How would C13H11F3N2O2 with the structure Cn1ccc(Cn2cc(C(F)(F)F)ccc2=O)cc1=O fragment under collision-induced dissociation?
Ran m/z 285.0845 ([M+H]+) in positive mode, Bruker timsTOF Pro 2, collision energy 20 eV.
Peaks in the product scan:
M/Z	I(rel)	Ion
78.0471	8
94.0651	32	C6H8N+
183.0577	8
265.0800	96	C13H11F2N2O2+
285.0867	100	C13H12F3N2O2+
